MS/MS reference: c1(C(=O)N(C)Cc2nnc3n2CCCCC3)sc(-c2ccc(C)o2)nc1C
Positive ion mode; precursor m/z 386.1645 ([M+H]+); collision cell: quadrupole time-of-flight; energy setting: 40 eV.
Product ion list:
|M/Z|Intensity|
|:---|:---|
|208.025|6|
|206.027|100|
|178.032|16|
|150.103|4|
|137.006|7|
CCS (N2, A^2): 200.2
